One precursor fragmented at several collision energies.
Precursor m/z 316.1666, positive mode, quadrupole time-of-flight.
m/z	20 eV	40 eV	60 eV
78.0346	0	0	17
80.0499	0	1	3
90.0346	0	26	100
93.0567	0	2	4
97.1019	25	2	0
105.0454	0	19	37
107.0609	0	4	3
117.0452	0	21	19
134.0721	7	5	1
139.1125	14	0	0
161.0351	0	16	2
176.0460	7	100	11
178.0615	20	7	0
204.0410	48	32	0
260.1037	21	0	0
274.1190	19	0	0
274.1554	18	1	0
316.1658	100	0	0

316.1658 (C17H22N3O3+) rules the low-energy spectrum, and 90.0346 (C6H4N+) rules the high-energy one.
Which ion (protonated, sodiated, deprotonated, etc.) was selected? [M+H-H2O]+. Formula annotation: C17H23N3O4. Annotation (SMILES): CCCC(O)(CCC)CC(=O)Nc1cccc(-c2noc(=O)[nH]2)c1.
